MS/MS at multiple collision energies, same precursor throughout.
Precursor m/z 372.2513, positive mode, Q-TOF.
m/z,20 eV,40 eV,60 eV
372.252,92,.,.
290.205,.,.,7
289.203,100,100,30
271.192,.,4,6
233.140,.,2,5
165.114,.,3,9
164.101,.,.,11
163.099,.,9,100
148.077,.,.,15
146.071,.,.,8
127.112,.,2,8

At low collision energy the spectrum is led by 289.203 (C16H25N4O+); at high energy, 163.099 (C8H11N4+) takes over.
1. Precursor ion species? [M+H]+
2. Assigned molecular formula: C19H29N7O
3. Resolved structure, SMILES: n1ccc(NC2CCCOC2C(C)C)nc1N1CCCC1c1nncn1C
